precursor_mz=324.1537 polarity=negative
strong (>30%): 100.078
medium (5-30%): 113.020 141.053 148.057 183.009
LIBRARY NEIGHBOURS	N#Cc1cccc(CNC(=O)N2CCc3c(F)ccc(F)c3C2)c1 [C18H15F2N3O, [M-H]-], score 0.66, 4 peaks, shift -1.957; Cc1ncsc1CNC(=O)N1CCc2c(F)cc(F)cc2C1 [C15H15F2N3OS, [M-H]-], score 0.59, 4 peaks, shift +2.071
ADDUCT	[M-H]-
FORMULA	C16H21F2N3O2
PRECURSOR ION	C16H20F2N3O2-
FRAGMENTS	148.057 C9H7FN-; 113.020 C6H3F2-; 100.078 C5H10NO-
SMILES	CCCNC(=O)CCNC(=O)N1CCc2c(F)ccc(F)c2C1
INSTRUMENT	Bruker timsTOF Pro 2
COLLISION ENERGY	40 eV
CCS	176.0
